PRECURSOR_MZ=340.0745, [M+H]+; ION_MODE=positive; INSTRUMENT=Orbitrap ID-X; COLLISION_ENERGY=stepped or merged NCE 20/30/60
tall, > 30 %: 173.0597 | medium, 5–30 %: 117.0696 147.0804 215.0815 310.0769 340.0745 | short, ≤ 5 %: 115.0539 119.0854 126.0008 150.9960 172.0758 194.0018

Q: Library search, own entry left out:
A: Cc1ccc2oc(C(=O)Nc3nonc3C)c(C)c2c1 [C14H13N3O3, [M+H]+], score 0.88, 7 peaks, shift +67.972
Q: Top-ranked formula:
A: C17H13N3O3S
Q: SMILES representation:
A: c1(C)c(C(=O)Nc2nonc2-c2cccs2)oc2cc(C)ccc12
